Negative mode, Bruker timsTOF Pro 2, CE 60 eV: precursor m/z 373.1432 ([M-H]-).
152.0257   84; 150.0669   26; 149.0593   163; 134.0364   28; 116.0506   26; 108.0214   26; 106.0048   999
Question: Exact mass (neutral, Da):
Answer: 374.1510
Question: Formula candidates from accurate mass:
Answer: C19H23ClN4O2 (-1.3 ppm), C10H25ClFN8O2P (-1.6 ppm), C12H20ClFN10O (+2.8 ppm), C16H26F4O3S (-9.1 ppm); 102 CHNOPSFCl formulas within 10 ppm
Question: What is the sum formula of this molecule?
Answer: C19H23ClN4O2
Question: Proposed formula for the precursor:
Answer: C19H22ClN4O2-
Question: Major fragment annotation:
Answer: 106.0048 C4N3O-
Question: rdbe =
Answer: 10
Question: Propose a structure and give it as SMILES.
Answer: o1c(C(C)C)nc(C#N)c1NCC(c1ccccc1Cl)N1CCOCC1
